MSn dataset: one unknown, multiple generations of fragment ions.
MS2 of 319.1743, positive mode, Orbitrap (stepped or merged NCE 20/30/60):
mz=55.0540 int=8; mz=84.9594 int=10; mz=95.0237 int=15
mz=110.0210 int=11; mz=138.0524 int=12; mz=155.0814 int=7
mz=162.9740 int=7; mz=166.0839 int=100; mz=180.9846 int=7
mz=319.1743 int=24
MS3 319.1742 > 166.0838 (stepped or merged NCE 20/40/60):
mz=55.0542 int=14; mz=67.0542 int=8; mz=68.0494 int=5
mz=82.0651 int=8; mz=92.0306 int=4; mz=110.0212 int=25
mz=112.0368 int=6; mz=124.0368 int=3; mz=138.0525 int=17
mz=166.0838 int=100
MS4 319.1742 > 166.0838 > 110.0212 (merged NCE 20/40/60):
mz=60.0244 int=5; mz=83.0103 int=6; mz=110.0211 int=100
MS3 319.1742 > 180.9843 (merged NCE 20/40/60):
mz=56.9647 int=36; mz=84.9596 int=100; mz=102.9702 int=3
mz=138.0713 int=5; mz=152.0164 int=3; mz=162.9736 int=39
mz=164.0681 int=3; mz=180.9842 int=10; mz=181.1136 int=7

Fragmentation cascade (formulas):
C14H22F3N4O+ -(C7H11N3O)-> C7H11F3N+ -(C4H8)-> C3H3F3N+
{"adduct": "[M+H]+", "formula": "C14H21F3N4O", "smiles": "CC(C)n1ccc(C(=O)NC2CCCN(CC(F)(F)F)C2)n1"}
